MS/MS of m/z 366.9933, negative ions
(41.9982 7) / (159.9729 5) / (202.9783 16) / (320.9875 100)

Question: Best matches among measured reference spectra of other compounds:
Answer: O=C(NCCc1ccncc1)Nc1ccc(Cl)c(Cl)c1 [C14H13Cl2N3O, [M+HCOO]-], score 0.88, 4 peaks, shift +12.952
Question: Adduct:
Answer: [M+HCOO]-
Question: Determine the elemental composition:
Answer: C11H12Cl2N2O3S
Question: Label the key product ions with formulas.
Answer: 320.9875 C11H11Cl2N2O3S-; 202.9783 C7H5Cl2N2O-; 41.9982 CNO-
Question: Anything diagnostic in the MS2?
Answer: 41.9982 = cyanate
Question: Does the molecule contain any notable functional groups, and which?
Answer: sulfone, urea, benzene ring, aryl chloride
Question: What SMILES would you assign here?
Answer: O=C(Nc1ccc(Cl)c(Cl)c1)NC1CCS(=O)(=O)C1
Question: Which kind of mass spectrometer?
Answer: Orbitrap ID-X
Question: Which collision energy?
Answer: 15% (normalized)
